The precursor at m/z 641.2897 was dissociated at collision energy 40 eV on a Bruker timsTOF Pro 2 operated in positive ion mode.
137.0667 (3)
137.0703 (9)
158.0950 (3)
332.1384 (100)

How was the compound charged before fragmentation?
[2M+Na]+
Write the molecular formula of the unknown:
C15H20FN3O3
Which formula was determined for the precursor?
C30H40F2N6NaO6+
Record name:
N1-[1-(3-fluoro-4-methoxyphenyl)ethyl]pyrrolidine-1,3-dicarboxamide
Annotated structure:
COc1ccc(C(C)NC(=O)N2CCC(C(N)=O)C2)cc1F
